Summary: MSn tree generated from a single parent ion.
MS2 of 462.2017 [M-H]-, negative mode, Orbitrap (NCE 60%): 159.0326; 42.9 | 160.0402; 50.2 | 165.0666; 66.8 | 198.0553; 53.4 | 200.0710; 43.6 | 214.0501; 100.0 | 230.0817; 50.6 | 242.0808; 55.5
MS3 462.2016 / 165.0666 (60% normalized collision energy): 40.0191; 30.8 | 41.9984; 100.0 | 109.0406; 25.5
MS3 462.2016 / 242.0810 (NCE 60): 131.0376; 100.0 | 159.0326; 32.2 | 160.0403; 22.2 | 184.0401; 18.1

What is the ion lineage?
C26H28N3O5-, minus C18H19NO3 gives C8H9N2O2-
C26H28N3O5-, minus C12H16N2O2 gives C14H12NO3-
FORMULA: C26H29N3O5
SMILES: CC1(C)C=Cc2c(ccc3c2[N+]([O-])=C2C3(O)CC34NC(=O)C5(CCCN5C3=O)CC4C2(C)C)O1
NAME: (-)-Notoamide U
